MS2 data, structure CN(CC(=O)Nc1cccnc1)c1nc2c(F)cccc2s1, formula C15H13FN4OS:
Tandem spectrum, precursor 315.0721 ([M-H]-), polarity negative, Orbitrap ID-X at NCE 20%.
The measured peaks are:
Large, 30-100%: m/z 315.0732
Medium, 5-30%: m/z 151.9978	195.0400
